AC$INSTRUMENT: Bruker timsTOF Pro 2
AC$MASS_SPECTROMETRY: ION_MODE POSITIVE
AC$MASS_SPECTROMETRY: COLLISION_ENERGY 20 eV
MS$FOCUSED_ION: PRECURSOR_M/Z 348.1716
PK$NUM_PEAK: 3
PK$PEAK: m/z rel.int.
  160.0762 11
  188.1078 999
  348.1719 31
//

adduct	[M+H]+
neutral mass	347.1634
formula	C21H21N3O2
fragments	188.1078 C12H14NO+
groups	tertiary amine, benzene ring, pyrrolidine
name	1'-{[3-(4-methylphenyl)-1,2,4-oxadiazol-5-yl]methyl}-3H-spiro[2-benzofuran-1,3'-pyrrolidine]
smiles	c1ccc2c(c1)COC21CCN(Cc2nc(-c3ccc(C)cc3)no2)C1
